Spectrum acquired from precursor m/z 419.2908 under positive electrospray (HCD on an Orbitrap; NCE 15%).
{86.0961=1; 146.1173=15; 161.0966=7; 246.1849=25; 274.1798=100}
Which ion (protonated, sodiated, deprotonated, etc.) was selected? [M+H]+. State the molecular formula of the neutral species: C24H38N2O4. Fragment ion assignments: 274.1798 C17H24NO2+; 246.1849 C16H24NO+; 146.1173 C7H16NO2+. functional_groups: ester, amide, methoxy, benzene ring. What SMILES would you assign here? COC(=O)C(CC(C)C)NC(=O)C(CC(C)C)NC(=O)c1ccc(C(C)(C)C)cc1.
